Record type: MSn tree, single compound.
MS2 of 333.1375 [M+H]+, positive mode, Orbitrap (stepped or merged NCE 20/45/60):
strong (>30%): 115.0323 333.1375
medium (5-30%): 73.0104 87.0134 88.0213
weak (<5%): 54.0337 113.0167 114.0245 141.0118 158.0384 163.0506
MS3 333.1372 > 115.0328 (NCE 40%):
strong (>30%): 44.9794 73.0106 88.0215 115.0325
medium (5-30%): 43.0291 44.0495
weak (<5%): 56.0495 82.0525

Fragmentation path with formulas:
C16H21N4O2S+ -(C12H14N2O2)-> C4H7N2S+
- Molecular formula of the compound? C16H20N4O2S
- Structure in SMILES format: CCCCOc1ccc(C=NNC(=O)c2sc(N)nc2C)cc1
